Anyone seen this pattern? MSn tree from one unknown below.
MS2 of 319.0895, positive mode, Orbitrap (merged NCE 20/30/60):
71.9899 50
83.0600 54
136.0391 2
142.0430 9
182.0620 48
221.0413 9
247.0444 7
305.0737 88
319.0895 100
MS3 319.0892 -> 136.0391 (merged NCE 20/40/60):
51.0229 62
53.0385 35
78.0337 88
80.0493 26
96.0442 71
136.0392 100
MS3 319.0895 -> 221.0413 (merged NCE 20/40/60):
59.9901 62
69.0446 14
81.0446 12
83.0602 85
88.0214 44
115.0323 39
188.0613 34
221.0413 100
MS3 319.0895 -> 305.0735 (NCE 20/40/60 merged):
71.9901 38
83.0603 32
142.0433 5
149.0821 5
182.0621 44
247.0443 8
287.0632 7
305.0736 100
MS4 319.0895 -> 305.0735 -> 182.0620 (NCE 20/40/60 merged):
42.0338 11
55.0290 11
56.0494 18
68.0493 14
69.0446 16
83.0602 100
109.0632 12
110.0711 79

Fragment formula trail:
C11H19N4O3S2+ -(CH2)-> C10H17N4O3S2+ -(C3H7O3S)-> C7H10N4S+
adduct	[M+H]+
formula	C11H18N4O3S2
smiles	COCc1nsc(N2CCN(S(=O)(=O)C3CC3)CC2)n1
